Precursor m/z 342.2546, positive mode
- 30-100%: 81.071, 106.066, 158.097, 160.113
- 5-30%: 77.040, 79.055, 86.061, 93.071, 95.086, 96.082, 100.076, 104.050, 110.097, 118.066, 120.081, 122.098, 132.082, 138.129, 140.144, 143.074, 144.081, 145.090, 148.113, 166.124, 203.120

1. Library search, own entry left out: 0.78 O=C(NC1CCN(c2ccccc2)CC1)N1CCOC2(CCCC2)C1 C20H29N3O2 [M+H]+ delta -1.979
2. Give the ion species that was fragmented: [M+H]+
3. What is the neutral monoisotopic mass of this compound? 341.2467
4. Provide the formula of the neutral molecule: C21H31N3O
5. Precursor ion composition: C21H32N3O+
6. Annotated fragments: 160.113 C11H14N+, 158.097 C11H12N+, 132.082 C9H10N+, 106.066 C7H8N+, 81.071 C6H9+
7. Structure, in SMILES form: O=C(NCC1CCN(c2ccccc2)C1)N1CCCC1C1CCCC1
8. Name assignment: 2-cyclopentyl-N-[(1-phenylpyrrolidin-3-yl)methyl]pyrrolidine-1-carboxamide
9. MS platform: Bruker timsTOF Pro 2
10. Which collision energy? 60 eV
11. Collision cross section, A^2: 184.4
